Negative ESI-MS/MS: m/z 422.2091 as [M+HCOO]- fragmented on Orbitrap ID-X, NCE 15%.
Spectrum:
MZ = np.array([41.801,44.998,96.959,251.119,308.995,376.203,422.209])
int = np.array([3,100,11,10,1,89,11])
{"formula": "C23H27N3O2", "fragments": "376.203 C23H26N3O2-, 251.119 C16H15N2O-", "rdbe": "12", "smiles": "O=C(Nc1ccc2c(c1)CN(C(=O)c1ccccc1)CC2)NC1CCCCC1"}
